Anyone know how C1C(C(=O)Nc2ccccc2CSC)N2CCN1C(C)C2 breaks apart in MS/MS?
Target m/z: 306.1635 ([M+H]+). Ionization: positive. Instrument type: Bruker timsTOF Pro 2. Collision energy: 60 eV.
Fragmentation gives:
Peak: 70.0656 / 0.590
Peak: 77.0389 / 0.373
Peak: 82.0654 / 0.446
Peak: 83.0605 / 0.826
Peak: 91.0545 / 0.555
Peak: 96.0809 / 0.279
Peak: 97.0770 / 0.544
Peak: 98.0840 / 0.756
Peak: 104.0500 / 0.300
Peak: 110.0840 / 0.423
Peak: 117.0575 / 0.280
Peak: 118.0655 / 0.541
Peak: 120.0813 / 0.804
Peak: 125.1077 / 0.592
Peak: 130.0654 / 0.516
Peak: 132.0448 / 1.000
